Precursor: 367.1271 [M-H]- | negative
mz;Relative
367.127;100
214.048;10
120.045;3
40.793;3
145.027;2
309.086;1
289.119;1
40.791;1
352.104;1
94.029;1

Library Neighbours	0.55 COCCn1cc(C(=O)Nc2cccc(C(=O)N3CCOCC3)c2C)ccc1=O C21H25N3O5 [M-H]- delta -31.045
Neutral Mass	368.1348
Candidate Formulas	C18H19F3N2O3 (-1.1 ppm), C10H22Cl2N10O (-3.1 ppm), C13H22F6N2OS (-3.6 ppm), C15H29ClN2O2S2 (-4.1 ppm); 50 CHNOPSFCl formulas within 5 ppm
Formula	C18H19F3N2O3
Rdbe	9
Smiles	COCCn1cc(C(=O)NC(C)c2cccc(C(F)(F)F)c2)ccc1=O
Instrument	Orbitrap ID-X
Collision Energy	20% (normalized)
